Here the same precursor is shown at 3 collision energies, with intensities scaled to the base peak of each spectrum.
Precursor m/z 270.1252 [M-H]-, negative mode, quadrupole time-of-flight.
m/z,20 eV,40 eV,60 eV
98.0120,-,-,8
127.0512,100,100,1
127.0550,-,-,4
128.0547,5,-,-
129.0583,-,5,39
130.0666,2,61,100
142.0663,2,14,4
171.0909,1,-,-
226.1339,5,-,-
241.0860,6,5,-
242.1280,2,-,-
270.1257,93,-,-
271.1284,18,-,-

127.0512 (C5H7N2O2-) rules the low-energy spectrum, and 130.0666 (C9H8N-) rules the high-energy one.
1. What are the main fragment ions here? 142.0663 C10H8N-, 130.0666 C9H8N-, 129.0583 C9H7N-, 127.0512 C5H7N2O2-
2. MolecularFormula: C15H17N3O2
3. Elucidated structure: CCC1NC(=O)N(CCc2cc3ccccc3[nH]2)C1=O
